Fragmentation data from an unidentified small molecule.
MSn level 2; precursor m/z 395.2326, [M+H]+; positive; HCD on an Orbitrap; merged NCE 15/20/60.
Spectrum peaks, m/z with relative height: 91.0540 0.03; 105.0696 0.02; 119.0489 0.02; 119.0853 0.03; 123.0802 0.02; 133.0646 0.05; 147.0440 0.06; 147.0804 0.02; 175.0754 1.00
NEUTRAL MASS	394.2256
FRAGMENTS	175.0754 C11H11O2+; 147.0440 C9H7O2+; 133.0646 C9H9O+
DIAGNOSTIC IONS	91.0540 = benzyl/tropylium
FORMULA	C24H30N2O3
RDBE	11
CLASS	Organoheterocyclic compounds > Benzopyrans > 1-benzopyrans
SMILES	C1COc2ccc(C(=O)NN(C(=O)c3cc(C)cc(C)c3)C(C)(C)C)c(C)c2C1
NAME	chromafenozide
